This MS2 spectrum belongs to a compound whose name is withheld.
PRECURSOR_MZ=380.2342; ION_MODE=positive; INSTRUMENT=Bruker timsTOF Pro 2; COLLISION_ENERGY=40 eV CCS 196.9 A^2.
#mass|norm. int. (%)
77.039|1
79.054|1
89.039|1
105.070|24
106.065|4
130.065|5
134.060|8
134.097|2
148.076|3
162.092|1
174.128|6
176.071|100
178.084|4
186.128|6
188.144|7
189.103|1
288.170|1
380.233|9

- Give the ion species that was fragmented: [M+H]+
- Determine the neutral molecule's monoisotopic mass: 379.2260
- Formula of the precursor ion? C23H30N3O2+
- For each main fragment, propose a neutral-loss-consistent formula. 188.144 C13H18N+; 186.128 C13H16N+; 176.071 C10H10NO2+; 134.060 C8H8NO+; 105.070 C8H9+
- Which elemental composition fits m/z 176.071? C10H10NO2+
- Anyone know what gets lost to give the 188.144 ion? C10H12N2O2
- Formula: C23H29N3O2
- Ring/double-bond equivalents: 11
- Functional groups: amide, tertiary amine, benzene ring, pyrrolidine
- Please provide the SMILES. CC(=O)NCc1ccc(C(=O)NCC2CCN(CCc3ccccc3)C2)cc1
